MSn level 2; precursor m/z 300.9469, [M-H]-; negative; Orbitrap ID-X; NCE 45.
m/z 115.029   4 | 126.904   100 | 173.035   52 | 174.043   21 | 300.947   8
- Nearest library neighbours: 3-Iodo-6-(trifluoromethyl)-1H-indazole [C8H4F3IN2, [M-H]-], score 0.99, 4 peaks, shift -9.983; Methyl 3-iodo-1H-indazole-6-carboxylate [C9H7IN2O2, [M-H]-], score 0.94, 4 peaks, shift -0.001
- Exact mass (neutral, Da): 301.9552
- Chemical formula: C9H7IN2O2
- Formula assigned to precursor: C9H6IN2O2-
- Major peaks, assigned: 174.043 C9H6N2O2-; 173.035 C9H5N2O2-; 126.904 I-
- Degrees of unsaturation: 7
- Translate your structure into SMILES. COC(=O)c1ccc2n[nH]c(I)c2c1
- So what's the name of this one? methyl 3-iodo-1H-indazole-5-carboxylate
